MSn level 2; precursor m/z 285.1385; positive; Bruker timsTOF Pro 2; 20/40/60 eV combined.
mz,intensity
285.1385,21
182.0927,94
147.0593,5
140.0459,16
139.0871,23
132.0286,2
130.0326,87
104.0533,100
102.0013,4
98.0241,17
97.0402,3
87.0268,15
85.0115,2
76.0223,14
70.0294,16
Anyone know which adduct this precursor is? [M+H]+
Formula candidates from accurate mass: C12H20N4O2S (+1.9 ppm), C7H15F3N8O (-3.1 ppm), C9H19ClF2N6 (-5.5 ppm), C9H18F2N4O4 (+5.7 ppm), C8H20N4O7 (-7.0 ppm); 23 CHNOPSFCl formulas within 10 ppm
So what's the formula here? C12H20N4O2S
Predicted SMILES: CC(C)c1noc(CCNC(=O)N2CCSCC2)n1
